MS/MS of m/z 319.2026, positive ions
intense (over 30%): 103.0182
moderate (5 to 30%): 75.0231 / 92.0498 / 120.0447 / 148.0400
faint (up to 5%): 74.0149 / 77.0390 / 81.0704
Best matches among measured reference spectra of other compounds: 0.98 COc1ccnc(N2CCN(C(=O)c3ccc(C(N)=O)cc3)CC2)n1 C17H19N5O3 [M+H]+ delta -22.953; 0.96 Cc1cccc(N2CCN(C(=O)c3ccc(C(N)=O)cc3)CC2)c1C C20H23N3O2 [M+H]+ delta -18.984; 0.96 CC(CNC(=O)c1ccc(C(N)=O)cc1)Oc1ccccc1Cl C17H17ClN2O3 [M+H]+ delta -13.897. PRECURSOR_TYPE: [M+H]+. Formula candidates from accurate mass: C11H26N8OS (+0.9 ppm), C18H26N2O3 (+3.1 ppm), C12H27N6O2P (+6.3 ppm), C15H27F5O (-9.1 ppm), C23H26O (-9.6 ppm); 18 CHNOPSFCl formulas within 10 ppm. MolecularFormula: C18H26N2O3. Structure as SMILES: CCOC1CC(NC(=O)c2ccc(C(N)=O)cc2)C1(CC)CC. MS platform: Bruker timsTOF Pro 2. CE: 60 eV. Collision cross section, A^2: 182.6.
